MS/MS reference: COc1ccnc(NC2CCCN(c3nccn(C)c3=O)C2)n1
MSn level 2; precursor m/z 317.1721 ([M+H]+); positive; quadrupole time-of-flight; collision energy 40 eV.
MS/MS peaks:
       mz    I(rel)       ion
-----------------------------
  109.040        12  C5H5N2O+
  123.092         3
  138.067        32  C6H8N3O+
  150.067         5  C7H8N3O+
  164.083        48 C8H10N3O+
  177.090         3
  192.114       100 C10H14N3O+
CCS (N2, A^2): 170.2
